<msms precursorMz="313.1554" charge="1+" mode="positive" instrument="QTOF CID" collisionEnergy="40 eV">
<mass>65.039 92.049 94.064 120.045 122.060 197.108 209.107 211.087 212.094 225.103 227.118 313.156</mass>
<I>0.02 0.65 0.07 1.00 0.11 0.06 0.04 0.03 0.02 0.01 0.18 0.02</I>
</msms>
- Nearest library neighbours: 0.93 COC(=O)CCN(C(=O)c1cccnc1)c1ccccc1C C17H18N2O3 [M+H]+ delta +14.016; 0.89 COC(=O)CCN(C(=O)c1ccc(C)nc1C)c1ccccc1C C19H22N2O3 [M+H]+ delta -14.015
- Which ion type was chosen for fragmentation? [M+H]+
- Neutral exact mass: 312.1474
- Give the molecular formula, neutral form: C18H20N2O3
- Elemental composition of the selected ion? C18H21N2O3+
- Peak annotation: 227.118 C14H15N2O+; 120.045 C7H6NO+; 92.049 C6H6N+
- State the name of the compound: methyl 3-[N-(2-methylphenyl)-1-(6-methylpyridin-3-yl)formamido]propanoate
- What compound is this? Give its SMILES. COC(=O)CCN(C(=O)c1ccc(C)nc1)c1ccccc1C
